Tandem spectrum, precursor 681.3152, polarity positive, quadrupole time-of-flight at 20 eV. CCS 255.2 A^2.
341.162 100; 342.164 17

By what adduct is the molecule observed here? [2M+H]+. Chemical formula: C18H20N4O3. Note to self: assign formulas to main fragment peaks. 341.162 C18H21N4O3+.
